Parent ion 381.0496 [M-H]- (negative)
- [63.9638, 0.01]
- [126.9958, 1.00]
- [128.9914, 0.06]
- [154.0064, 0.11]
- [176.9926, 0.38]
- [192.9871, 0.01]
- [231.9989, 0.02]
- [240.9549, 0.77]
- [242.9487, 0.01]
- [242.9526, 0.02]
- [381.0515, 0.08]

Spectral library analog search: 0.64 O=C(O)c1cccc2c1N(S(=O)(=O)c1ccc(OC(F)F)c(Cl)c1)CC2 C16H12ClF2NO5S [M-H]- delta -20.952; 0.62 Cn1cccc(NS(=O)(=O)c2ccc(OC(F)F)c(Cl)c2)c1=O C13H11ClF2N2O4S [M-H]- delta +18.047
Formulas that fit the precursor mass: C14H17ClF2N2O4S (+0.8 ppm), C14H20ClFN2O3S2 (-5.0 ppm), C9H20ClFN4O5S2 (+5.5 ppm), C10H19ClF3N4O2PS (-10.0 ppm); 206 CHNOPSFCl formulas within 10 ppm
Write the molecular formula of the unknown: C14H17ClF2N2O4S
Formula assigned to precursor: C14H16ClF2N2O4S-
Loss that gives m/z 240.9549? C7H12N2O
Groups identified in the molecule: amide; sulfonamide; benzene ring; piperidine; aryl chloride
Best-matching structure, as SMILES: O=C(CNS(=O)(=O)c1ccc(OC(F)F)c(Cl)c1)N1CCCCC1
MS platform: Bruker timsTOF Pro 2
CE: 40 eV
Collision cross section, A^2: 181.4
